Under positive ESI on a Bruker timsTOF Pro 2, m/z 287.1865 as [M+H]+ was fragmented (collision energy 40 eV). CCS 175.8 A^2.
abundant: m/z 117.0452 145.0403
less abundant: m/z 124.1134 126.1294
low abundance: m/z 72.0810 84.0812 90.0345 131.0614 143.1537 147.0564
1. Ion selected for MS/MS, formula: C16H23N4O+
2. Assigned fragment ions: 147.0564 C8H7N2O+, 145.0403 C8H5N2O+, 126.1294 C8H16N+, 124.1134 C8H14N+, 117.0452 C7H5N2+, 72.0810 C4H10N+
3. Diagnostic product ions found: 84.0812 = tetrahydropyridinium (piperidine type)
4. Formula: C16H22N4O
5. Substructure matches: amide; tertiary amine; benzene ring; piperidine; pyrazole
6. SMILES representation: CCN1CCCC(CNC(=O)c2cccc3[nH]ncc23)C1
